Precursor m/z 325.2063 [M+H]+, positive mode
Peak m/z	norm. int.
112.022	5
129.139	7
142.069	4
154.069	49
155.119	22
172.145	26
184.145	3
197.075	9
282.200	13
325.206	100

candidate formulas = C16H28N4OS (+2.0 ppm), C18H29ClN2O (+6.7 ppm), C17H29N2O2P (+7.3 ppm), C20H30ClF (-9.2 ppm); 21 CHNOPSFCl formulas within 10 ppm
formula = C16H28N4OS
fragments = 197.075 C9H13N2OS+, 184.145 C9H18N3O+, 172.145 C8H18N3O+, 155.119 C8H15N2O+, 154.069 C8H12NS+, 142.069 C7H12NS+, 129.139 C7H17N2+, 112.022 C5H6NS+
rdbe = 5
smiles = CC(C)Cc1ncc(CNC(=O)N2CCC(CN(C)C)C2)s1
instrument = Bruker timsTOF Pro 2
collision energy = 20 eV
ccs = 175.9
